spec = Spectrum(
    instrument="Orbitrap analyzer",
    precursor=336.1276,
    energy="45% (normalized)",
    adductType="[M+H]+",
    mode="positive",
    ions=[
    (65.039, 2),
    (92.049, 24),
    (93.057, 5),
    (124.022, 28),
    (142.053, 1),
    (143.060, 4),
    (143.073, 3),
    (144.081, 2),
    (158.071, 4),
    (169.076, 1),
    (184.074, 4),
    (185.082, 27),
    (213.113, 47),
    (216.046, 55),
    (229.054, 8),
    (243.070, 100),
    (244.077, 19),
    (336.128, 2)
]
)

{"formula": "C18H17N5S", "smiles": "c1(-c2nnc(SCc3cccnc3)n2CC)c[nH]c2ccccc12"}
